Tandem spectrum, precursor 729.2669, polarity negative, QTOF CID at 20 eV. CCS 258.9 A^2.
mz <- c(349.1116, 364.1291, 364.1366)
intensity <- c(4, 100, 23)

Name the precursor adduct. [2M-H]-
Which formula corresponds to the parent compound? C20H19N3O4
Key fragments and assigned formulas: 364.1291 C20H18N3O4-
